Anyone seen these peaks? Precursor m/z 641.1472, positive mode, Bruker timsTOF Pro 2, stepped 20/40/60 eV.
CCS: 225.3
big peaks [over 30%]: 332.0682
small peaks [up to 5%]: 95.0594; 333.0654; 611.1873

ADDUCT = [2M+Na]+
FORMULA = C13H15N3O4S
GROUPS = carboxylic acid, sulfonamide, benzene ring, pyrazole
SMILES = CN(Cc1cnn(C)c1)S(=O)(=O)c1cccc(C(=O)O)c1
NAME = 3-{methyl[(1-methyl-1H-pyrazol-4-yl)methyl]sulfamoyl}benzoic acid
